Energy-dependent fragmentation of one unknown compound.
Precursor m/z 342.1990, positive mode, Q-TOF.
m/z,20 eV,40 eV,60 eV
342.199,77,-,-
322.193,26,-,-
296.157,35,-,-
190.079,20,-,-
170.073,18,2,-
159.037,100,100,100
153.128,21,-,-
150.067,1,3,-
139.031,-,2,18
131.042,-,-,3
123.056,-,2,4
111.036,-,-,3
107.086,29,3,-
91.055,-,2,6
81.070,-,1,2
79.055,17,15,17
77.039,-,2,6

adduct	[M+H]+
fragments	322.193 C17H25FN3O2+; 296.157 C15H20F2N3O+; 190.079 C7H10F2N3O+; 159.037 C6H5F2N2O+; 153.128 C10H17O+; 139.031 C6H4FN2O+
formula	C17H25F2N3O2
smiles	CCOC1CC(N(C)C(=O)c2cnn(C)c2C(F)F)C12CCCC2
